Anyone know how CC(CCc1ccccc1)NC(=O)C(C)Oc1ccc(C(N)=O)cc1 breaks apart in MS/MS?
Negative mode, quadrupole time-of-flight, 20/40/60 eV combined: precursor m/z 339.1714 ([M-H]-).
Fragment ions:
x = np.array([92.050, 93.034, 118.030, 136.040, 162.077, 267.148])
y = np.array([5, 9, 8, 100, 6, 4])
ann = ["C6H6N-", "C6H5O-", "C7H4NO-", "C7H6NO2-", "", "C17H19N2O-"]
Ion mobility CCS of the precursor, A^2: 185.6
